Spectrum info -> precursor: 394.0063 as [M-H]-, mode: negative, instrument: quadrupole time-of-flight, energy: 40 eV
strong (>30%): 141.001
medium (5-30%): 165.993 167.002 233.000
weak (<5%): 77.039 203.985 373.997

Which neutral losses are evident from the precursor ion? FH (hydrogen fluoride) to 373.997
What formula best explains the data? C16H11ClFN3O4S
Which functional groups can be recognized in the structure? ester, aniline nitrogen, benzene ring, pyrazole, aryl fluoride, aryl chloride
Report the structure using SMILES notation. Nc1cc(OC(=O)c2ccc(F)cc2Cl)nn1S(=O)(=O)c1ccccc1
